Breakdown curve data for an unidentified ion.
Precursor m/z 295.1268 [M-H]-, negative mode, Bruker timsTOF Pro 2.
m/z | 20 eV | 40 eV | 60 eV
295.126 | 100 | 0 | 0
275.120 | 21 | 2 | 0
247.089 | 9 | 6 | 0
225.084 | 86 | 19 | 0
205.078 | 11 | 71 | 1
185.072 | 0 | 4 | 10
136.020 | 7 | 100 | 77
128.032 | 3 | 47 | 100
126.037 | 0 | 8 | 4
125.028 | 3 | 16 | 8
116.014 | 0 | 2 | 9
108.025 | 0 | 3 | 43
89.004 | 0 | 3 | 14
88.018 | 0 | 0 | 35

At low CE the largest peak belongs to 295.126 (C15H17F2N2O2-); by high CE, 128.032 (C6H4F2N-) is largest.
1. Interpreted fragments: 275.120 C15H16FN2O2-, 225.084 C11H11F2N2O-, 205.078 C11H10FN2O-, 185.072 C11H9N2O-, 136.020 C7H3FNO-, 128.032 C6H4F2N-, 108.025 C6H3FN-, 88.018 C6H2N-
2. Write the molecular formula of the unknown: C15H18F2N2O2
3. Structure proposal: CC(C)C(=O)N1CCCC1C(=O)Nc1cc(F)ccc1F
